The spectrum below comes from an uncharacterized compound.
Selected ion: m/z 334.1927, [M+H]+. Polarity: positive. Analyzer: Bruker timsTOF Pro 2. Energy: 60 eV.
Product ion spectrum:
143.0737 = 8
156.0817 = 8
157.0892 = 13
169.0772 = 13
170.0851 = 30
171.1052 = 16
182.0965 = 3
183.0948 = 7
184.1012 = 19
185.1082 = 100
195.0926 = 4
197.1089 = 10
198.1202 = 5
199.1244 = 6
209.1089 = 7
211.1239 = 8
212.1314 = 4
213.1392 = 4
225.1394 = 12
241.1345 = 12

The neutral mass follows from [M+H]+ as 334.1927 - 1.0073 = 333.1854 Da.
Accurate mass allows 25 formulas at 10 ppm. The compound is C21H23N3O (+3.9 ppm, 12 rings plus double bonds).
Sub-formulas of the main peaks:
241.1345 C15H17N2O+, loss of C6H7N
225.1394 C15H17N2+, loss of C6H7NO
211.1239 C14H15N2+, loss of C7H9NO
197.1089 C13H13N2+, loss of C8H11NO
185.1082 C12H13N2+, loss of C9H11NO
184.1012 C12H12N2+, loss of C9H12NO
170.0851 C11H10N2+, loss of C10H14NO
169.0772 C11H9N2+, loss of C10H15NO
157.0892 C11H11N+, loss of C10H13N2O
Substructure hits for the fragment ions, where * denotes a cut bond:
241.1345 *OC1CCN(c2cc(CC)nc3ccccc23)C1
225.1394 *C1CCN(c2cc(CC)nc3ccccc23)C1
170.0851 *N(*)c1cc(CC)nc2ccccc12
169.0772 *N(*)c1cc(CC)nc2ccccc12
Verdict: 2-ethyl-4-{3-[(pyridin-4-yl)methoxy]pyrrolidin-1-yl}quinoline, formula C21H23N3O, SMILES CCc1cc(N2CCC(OCc3ccncc3)C2)c2ccccc2n1.
Any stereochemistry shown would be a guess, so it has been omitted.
